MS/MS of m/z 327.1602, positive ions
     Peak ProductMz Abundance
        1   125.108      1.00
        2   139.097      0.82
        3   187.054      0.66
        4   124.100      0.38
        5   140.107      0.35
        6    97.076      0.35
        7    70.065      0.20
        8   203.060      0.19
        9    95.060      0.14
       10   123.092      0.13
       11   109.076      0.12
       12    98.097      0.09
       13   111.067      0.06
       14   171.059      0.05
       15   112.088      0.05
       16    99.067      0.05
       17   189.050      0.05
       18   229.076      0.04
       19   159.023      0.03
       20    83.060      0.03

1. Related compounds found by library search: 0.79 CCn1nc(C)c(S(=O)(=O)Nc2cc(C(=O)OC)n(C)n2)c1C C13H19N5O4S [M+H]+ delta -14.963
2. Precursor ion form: [M+H]+
3. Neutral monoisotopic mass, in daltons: 326.1525
4. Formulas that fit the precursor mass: C13H28ClN2O3P (+1.0 ppm), C13H22N6O2S (+1.3 ppm), C15H22F4O3 (+7.4 ppm), C11H21F3N6S (+8.8 ppm); 42 CHNOPSFCl formulas within 10 ppm
5. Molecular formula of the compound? C13H22N6O2S
6. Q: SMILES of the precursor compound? O=S(=O)(Nc1nc(C(C)C)nn1C)c1c(C)nn(CC)c1C
7. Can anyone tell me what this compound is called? 1-ethyl-3,5-dimethyl-N-[1-methyl-3-(propan-2-yl)-1H-1,2,4-triazol-5-yl]-1H-pyrazole-4-sulfonamide
8. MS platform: Bruker timsTOF Pro 2
9. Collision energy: 40 eV
10. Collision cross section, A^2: 183.3
